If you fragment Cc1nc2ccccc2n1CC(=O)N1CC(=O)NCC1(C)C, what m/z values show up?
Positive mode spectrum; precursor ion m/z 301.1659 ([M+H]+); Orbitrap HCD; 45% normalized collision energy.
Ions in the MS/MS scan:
55.0542 ... 31;
70.0651 ... 92;
72.0807 ... 64;
82.0651 ... 67;
84.0807 ... 273;
99.0916 ... 146;
113.1073 ... 94;
127.0865 ... 161;
133.0761 ... 75;
141.1023 ... 159;
145.0760 ... 242;
146.0839 ... 139;
169.0973 ... 92;
173.0712 ... 305;
202.0976 ... 1000;
301.1664 ... 326
